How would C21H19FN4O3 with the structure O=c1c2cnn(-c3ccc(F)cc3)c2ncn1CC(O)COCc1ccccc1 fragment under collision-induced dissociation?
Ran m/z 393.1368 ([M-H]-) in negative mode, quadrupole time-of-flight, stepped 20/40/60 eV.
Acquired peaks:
Major [> 30 %]: 229.0539 [C11H6FN4O-]	243.0696 [C12H8FN4O-]
Moderate [5–30 %]: 159.0359
Minor [≤ 5 %]: 186.0453	393.1385 [C21H18FN4O3-]
Collision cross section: 190.0
